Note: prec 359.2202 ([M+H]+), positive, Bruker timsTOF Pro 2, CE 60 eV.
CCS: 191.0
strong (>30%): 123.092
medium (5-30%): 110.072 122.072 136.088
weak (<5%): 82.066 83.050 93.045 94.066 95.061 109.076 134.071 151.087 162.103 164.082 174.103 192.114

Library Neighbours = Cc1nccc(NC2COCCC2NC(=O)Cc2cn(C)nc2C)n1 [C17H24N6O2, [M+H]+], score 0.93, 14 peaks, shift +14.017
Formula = C18H26N6O2
Precursor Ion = C18H27N6O2+
Fragments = 162.103 C9H12N3+, 136.088 C7H10N3+, 123.092 C7H11N2+, 122.072 C6H8N3+, 110.072 C5H8N3+
Smiles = Cc1nccc(NC2COCCC2NC(=O)Cc2c(C)nn(C)c2C)n1
